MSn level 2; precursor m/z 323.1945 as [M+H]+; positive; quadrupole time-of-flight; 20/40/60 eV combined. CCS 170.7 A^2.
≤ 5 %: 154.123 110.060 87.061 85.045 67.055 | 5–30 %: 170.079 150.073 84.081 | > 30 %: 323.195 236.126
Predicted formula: C15H25F3N2O2. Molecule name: 4,4,4-trifluoro-N-[(1R,2S)-2-(3-hydroxypyrrolidin-1-yl)cyclopentyl]-3,3-dimethylbutanamide. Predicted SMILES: CC(C)(CC(=O)NC1CCCC1N1CCC(O)C1)C(F)(F)F.
